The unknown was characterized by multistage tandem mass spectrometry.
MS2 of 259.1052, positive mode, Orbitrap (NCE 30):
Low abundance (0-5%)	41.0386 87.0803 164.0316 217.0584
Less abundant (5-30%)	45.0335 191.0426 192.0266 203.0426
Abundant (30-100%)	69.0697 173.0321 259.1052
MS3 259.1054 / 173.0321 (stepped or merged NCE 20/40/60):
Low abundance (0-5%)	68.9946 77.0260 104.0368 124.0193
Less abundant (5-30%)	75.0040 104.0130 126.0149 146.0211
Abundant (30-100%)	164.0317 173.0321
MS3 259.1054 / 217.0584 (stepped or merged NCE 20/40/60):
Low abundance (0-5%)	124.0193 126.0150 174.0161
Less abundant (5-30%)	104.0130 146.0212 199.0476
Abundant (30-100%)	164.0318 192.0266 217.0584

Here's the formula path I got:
C12H14F3N2O+, minus C5H10O gives C7H4F3N2+
C12H14F3N2O+, minus C3H6 gives C9H8F3N2O+
{"adduct": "[M+H]+", "formula": "C12H13F3N2O", "smiles": "CC(C)C1COC(c2ccc(C(F)(F)F)cn2)=N1"}
